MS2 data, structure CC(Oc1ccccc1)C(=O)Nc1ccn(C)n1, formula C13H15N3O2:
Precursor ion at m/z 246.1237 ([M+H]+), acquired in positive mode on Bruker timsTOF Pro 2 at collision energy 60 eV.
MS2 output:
M/Z = 96.056,97.063,77.038,81.045,108.056,124.087,134.072,98.071
Relative = 100,58,34,17,16,14,12,10
annotation = C4H6N3+,-,C6H5+,C4H5N2+,C5H6N3+,C6H10N3+,C7H8N3+,C4H8N3+
